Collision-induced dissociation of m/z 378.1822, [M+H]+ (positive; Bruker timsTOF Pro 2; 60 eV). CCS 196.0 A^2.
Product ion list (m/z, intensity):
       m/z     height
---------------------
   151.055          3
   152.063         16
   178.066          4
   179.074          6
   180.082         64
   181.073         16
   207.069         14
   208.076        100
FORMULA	C22H23N3O3
SMILES	O=C(CCCNC(=O)C1CC1)NC(c1cccnc1)c1cc2ccccc2o1
